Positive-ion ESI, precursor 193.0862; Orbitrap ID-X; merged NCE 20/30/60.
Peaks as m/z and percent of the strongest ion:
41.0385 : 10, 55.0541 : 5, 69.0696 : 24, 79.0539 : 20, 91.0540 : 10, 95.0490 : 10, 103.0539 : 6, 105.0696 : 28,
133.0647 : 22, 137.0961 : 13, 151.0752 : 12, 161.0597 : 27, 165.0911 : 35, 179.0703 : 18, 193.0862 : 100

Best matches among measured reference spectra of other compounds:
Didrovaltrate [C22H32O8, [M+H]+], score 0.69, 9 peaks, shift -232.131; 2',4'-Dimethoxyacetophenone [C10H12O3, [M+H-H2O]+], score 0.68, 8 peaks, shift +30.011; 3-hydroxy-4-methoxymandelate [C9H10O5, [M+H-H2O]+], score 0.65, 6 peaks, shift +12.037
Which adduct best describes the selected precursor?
[M+H-2H2O]+
Which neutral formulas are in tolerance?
C7H12F4N4 (+1.1 ppm), C11H16O5 (+1.2 ppm), C12H20S2 (-2.6 ppm), C8H17FO6 (-3.8 ppm), C12H12N4O (-4.6 ppm); 7 CHNOPSFCl formulas within 5 ppm
Chemical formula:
C11H16O5
Assign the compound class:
Organoheterocyclic compounds > Pyrans > Pyranones and derivatives
NP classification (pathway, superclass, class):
Polyketides; Cyclic polyketides
What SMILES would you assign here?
COc1cc(=O)oc(C(C)C(C)O)c1CO
Annotated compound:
(7S,8R)-(-)-Chlamydospordiol
What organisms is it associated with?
Gibberella tricincta
